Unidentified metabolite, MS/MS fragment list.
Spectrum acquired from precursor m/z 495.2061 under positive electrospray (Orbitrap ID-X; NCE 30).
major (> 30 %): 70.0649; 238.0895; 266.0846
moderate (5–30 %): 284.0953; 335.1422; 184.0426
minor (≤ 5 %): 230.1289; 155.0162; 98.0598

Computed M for [M+H]+: 495.2061 - 1.0073 = 494.1988
formula_candidates=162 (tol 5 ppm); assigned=C26H30N4O4S; error=+0.1 ppm; rdbe=14
MS2 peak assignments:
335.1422 C17H23N2O3S+, loss of C9H8N2O
266.0846 C13H16NO3S+, loss of C13H15N3O
238.0895 C12H16NO2S+, loss of C14H15N3O2
184.0426 C8H10NO2S+, loss of C18H21N3O2
70.0649 C4H8N+, loss of C22H23N3O4S; pyrrolinium (proline/pyrrolidine immonium)
Fragment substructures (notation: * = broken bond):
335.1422 *C1CCCN1C(=O)C1CCCN(S(=O)(=O)c2ccc(C)cc2)C1
266.0846 *C(=O)C1CCCN(S(=O)(=O)c2ccc(C)cc2)C1
238.0895 *C1CCCN(S(=O)(=O)c2ccc(C)cc2)C1
70.0649 *C1CCCN1*
On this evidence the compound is 1-(4-METHYLBENZENESULFONYL)-3-{2-[3-(2-METHYLPHENYL)-1,2,4-OXADIAZOL-5-YL]PYRROLIDINE-1-CARBONYL}PIPERIDINE (C26H30N4O4S), SMILES Cc1ccc(S(=O)(=O)N2CCCC(C(=O)N3CCCC3c3nc(-c4ccccc4C)no3)C2)cc1.
